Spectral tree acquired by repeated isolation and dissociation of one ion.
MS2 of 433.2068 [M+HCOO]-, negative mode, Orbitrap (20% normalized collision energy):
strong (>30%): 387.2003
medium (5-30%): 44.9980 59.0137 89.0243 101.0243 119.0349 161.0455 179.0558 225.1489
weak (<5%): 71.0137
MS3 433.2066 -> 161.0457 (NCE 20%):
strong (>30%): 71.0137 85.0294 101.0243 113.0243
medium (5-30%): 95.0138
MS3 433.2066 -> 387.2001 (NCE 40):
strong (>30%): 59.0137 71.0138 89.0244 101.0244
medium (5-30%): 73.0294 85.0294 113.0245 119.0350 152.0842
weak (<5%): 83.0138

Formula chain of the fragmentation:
C20H33O10- -(C14H24O5)-> C6H9O5-
C20H33O10- -(CH2O2)-> C19H31O8-
What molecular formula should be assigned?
C19H32O8
Biosynthetic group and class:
Terpenoids; Apocarotenoids
Inferred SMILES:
CC1=CC(=O)CC(C)(C)C1(O)CCC(C)OC1OC(CO)C(O)C(O)C1O
Compound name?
icariside B5
Organisms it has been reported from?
Sarcandra glabra, Camellia sinensis
